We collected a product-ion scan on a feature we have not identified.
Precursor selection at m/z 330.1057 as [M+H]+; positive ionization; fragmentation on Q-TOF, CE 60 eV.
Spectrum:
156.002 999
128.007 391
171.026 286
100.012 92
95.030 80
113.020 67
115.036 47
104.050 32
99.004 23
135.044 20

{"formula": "C17H13F2N3O2", "smiles": "COc1c(F)ccc(F)c1C(=O)Nc1cnn(-c2ccccc2)c1"}
